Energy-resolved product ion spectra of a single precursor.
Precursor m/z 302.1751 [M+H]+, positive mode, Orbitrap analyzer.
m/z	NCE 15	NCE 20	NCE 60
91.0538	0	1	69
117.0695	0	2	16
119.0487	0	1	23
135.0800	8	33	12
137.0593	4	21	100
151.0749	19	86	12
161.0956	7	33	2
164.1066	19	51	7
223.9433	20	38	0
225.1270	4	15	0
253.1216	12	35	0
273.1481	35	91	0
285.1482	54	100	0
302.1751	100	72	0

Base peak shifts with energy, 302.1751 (C18H24NO3+) first, then 137.0593 (C8H9O2+) at the top of the ramp.
{"formula": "C18H23NO3", "smiles": "COC1=CCC2=C(CCNC2Cc2ccc(O)c(OC)c2)C1"}
